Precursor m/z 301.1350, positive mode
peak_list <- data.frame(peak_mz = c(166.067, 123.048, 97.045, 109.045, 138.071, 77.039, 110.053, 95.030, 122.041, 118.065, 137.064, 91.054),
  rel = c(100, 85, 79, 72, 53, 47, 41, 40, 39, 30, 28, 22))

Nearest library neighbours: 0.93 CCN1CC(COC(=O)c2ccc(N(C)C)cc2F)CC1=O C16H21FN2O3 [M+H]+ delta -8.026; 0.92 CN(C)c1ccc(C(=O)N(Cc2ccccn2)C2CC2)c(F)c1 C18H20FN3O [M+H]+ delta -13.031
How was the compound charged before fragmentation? [M+H-H2O]+
If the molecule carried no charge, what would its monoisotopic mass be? 318.1380
Which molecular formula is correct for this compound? C17H19FN2O3
Note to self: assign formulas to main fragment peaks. 166.067 C9H9FNO+; 123.048 C7H6FN+; 97.045 C6H6F+
Please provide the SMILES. COc1ccc(NC(=O)c2ccc(N(C)C)cc2F)cc1CO
MS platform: Bruker timsTOF Pro 2
Energy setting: 60 eV
Collision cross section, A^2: 169.6
